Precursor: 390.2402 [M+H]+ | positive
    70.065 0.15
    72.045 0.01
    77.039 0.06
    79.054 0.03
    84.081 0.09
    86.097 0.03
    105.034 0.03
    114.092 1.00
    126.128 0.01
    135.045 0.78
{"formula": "C21H31N3O4", "precursor_ion": "C21H32N3O4+", "smiles": "O=C(CN(CCN1CCOCC1)C1CCCC1)NCc1ccc2c(c1)OCO2", "instrument": "Bruker timsTOF Pro 2", "collision_energy": "60 eV", "ccs": "195.3"}
